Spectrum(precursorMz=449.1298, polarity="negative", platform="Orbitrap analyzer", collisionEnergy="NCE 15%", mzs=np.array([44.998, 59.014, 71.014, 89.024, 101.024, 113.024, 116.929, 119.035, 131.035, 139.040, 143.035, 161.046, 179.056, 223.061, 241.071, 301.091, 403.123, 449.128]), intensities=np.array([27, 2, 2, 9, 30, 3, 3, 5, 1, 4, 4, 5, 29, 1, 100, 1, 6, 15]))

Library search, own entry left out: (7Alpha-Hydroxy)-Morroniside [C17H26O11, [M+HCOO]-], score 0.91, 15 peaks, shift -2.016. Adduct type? [M+HCOO]-. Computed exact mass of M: 404.1319. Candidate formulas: C17H24O11 (-0.7 ppm), C19H27ClFO4P (-0.9 ppm), C22H17F5N2 (+1.0 ppm), C13H22FN8O2PS (+2.0 ppm), C19H18F2N4O4 (+4.9 ppm); 82 CHNOPSFCl formulas within 5 ppm. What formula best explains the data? C17H24O11. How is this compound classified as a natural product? Terpenoids / Monoterpenoids / Iridoids monoterpenoids. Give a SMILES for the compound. COC(=O)C1=COC(OC2OC(CO)C(O)C(O)C2O)C2C(CO)=CCC12O. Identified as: Theviridoside. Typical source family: Apocynaceae.
